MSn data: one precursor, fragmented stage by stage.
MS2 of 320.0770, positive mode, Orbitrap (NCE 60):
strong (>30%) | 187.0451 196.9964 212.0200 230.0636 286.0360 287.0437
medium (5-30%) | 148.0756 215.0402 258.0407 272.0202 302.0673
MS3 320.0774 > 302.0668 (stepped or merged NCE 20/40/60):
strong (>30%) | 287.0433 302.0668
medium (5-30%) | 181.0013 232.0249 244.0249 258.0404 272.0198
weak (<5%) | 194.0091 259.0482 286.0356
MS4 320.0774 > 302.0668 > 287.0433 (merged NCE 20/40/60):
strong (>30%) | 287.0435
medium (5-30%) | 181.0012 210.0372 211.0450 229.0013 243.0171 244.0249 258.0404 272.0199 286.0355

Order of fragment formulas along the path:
C16H18NO2S2+ -(H2O)-> C16H16NOS2+ -(CH3)-> C15H13NOS2+
1. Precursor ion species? [M+H]+
2. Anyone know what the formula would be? C16H17NO2S2
3. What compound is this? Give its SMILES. COc1ccc(-n2c(C)cc(SC)c(C(C)=O)c2=S)cc1
